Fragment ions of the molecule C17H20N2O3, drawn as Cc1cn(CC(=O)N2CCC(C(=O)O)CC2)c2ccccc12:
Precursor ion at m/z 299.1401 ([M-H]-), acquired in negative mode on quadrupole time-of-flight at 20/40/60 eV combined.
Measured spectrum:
MAJOR, >30%: [128.0713 [C6H10NO2-] 299.1395 [C17H19N2O3-]]
MODERATE, 5-30%: [130.0659 [C9H8N-] 144.0820 [C10H10N-] 255.1498 [C16H19N2O-]]
Ion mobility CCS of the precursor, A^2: 195.0
